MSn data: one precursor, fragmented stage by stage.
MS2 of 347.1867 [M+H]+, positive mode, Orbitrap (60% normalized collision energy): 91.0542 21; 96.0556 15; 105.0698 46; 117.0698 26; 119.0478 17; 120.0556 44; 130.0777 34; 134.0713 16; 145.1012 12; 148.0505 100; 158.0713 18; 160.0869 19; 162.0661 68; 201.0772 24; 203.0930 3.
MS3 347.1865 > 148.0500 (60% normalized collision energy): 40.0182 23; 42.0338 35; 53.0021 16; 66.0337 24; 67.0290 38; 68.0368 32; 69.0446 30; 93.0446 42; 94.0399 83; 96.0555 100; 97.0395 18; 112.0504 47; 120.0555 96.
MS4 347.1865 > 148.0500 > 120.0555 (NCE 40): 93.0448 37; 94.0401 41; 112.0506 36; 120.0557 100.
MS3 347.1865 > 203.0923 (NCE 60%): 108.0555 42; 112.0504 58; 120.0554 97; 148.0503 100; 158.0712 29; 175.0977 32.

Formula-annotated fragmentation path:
C21H23N4O+ -(C14H17N)-> C7H6N3O+ -(CO)-> C6H6N3+
C21H23N4O+ -(C11H12)-> C10H11N4O+
Formula: C21H22N4O
Smiles: n12ccnc1ncc(C(=O)N(C1CC1)C1CC(c3ccccc3C)C1)c2
